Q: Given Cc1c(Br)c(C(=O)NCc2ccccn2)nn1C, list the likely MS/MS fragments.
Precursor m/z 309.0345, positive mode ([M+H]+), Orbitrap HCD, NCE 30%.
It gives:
- INTENSE [> 30 %]: 291.0240,110.0599,200.9657
- MODERATE [5–30 %]: 309.0344,212.1057
